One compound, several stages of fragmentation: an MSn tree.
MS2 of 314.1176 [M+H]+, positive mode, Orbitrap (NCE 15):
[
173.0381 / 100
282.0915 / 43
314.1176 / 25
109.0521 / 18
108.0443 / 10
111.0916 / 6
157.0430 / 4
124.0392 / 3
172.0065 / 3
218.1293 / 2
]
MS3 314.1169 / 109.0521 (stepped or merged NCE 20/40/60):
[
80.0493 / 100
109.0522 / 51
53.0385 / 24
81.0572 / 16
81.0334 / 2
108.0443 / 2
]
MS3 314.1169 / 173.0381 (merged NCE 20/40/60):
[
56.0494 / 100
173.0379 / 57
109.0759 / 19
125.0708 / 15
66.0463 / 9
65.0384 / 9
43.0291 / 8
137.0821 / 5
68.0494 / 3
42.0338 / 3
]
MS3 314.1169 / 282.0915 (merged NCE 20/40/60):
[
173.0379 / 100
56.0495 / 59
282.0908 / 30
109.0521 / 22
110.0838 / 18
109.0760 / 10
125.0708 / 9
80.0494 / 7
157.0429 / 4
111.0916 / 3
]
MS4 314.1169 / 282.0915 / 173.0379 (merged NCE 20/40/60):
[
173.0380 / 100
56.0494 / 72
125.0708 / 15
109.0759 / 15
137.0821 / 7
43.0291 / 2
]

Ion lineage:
C13H20N3O4S+, minus C7H13N2O3S gives C6H7NO+
C13H20N3O4S+, minus C7H11NO2 gives C6H9N2O2S+
C13H20N3O4S+, minus CH4O gives C12H16N3O3S+, minus C6H7NO gives C6H9N2O2S+
formula: C13H19N3O4S
smiles: COC(CNS(=O)(=O)c1c(C)nn(C)c1C)c1ccco1
